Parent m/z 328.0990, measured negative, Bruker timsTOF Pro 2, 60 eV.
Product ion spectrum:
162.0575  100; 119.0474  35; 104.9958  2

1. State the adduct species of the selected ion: [M-H]-
2. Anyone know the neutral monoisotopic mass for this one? 329.1063
3. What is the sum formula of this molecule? C18H16FNO4
4. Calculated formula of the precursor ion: C18H15FNO4-
5. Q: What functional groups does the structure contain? carboxylic acid; amide; benzene ring; aryl fluoride
6. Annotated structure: O=C(O)CC(NC(=O)c1ccc2c(c1)CCO2)c1ccc(F)cc1
